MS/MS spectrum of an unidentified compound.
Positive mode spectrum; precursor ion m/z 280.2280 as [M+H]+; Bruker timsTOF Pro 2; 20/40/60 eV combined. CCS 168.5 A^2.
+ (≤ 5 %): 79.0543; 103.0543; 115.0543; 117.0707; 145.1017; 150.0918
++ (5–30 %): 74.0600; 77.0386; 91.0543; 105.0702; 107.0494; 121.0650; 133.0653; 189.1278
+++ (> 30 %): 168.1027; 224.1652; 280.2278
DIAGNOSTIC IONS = 77.0386 = phenyl
FORMULA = C17H29NO2
RDBE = 4
SMILES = C(Oc1ccccc1C(C)(C)C)C(O)CNC(C)(C)C
